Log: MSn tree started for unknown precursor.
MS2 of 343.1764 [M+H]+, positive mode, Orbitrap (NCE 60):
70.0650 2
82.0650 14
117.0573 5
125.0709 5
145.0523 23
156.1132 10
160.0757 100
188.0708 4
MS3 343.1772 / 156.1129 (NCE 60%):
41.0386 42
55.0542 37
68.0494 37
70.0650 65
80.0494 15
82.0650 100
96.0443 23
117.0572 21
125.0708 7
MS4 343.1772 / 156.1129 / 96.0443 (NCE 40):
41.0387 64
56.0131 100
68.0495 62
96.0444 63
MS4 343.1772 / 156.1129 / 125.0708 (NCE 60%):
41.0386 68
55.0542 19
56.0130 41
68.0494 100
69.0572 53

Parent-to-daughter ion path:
C18H23N4O3+, minus C11H9NO2 gives C7H14N3O+, minus C2H8N2 gives C5H6NO+
C18H23N4O3+, minus C11H9NO2 gives C7H14N3O+, minus CH5N gives C6H9N2O+
- What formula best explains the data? C18H22N4O3
- Give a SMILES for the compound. COc1ccc2[nH]cc(CC(=O)N3CCC4C(C3)NC(=O)N4C)c2c1
